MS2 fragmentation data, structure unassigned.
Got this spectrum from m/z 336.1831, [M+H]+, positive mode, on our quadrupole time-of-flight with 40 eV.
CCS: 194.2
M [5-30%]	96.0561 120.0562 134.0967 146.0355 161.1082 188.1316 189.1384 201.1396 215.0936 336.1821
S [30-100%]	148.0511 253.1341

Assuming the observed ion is [M+H]+, M is 336.1831 - 1.0073 = 335.1758 Da.
Entry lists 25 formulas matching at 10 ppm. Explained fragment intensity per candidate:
C16H22FN5O2 +0.2 ppm, 86%
C11H23ClFN9 +2.8 ppm, 87%
C19H21N5O +3.6 ppm, 100%
Formula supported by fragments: C19H21N5O, +3.6 ppm, RDBE 12.
Fragment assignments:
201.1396 C13H17N2+, loss of C6H5N3O
189.1384 C12H17N2+, loss of C7H5N3O
188.1316 C12H16N2+, loss of C7H6N3O
148.0511 C7H6N3O+, loss of C12H16N2
120.0562 C6H6N3+, loss of C13H16N2O
Possible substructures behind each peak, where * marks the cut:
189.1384 *N1CCN(c2cc(C)ccc2C)CC1
188.1316 *N1CCN(c2cc(C)ccc2C)CC1
148.0511 *C(=O)c1ccc2nncn2c1
120.0562 *c1ccc2nncn2c1
ID: C(=O)(c1ccc2nncn2c1)N1CCN(c2cc(C)ccc2C)CC1  FORMULA: C19H21N5O
